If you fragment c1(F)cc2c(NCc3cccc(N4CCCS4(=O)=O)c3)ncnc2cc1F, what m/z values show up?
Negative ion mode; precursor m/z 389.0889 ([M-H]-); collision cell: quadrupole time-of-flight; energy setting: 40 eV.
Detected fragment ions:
138.0168=2%;165.0273=8% (C8H3F2N2-);167.0439=8% (C8H5F2N2-);178.0226=11% (C8H2F2N3-);180.0385=19% (C8H4F2N3-);270.0851=5% (C15H10F2N3-);297.0960=100% (C16H11F2N4-);325.1282=5% (C18H15F2N4-);389.0878=3% (C18H15F2N4O2S-)
Ion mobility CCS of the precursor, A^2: 184.4
